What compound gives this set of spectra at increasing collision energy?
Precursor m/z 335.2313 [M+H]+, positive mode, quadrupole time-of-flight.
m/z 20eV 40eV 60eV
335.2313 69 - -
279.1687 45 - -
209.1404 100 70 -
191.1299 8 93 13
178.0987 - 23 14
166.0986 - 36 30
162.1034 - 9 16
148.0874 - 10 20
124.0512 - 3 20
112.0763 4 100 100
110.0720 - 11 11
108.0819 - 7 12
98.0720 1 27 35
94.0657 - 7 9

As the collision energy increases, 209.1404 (C10H17N4O+) gives way to 112.0763 (C6H10NO+) as the dominant ion.
Question: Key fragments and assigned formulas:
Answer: 279.1687 C11H19N8O+, 209.1404 C10H17N4O+, 191.1299 C10H15N4+, 178.0987 C9H12N3O+, 166.0986 C8H12N3O+, 162.1034 C9H12N3+, 148.0874 C8H10N3+, 124.0512 C5H6N3O+
Question: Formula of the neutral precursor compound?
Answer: C15H26N8O
Question: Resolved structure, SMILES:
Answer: Cn1cnnc1CC1(O)CCCN(Cc2nnnn2C(C)(C)C)C1
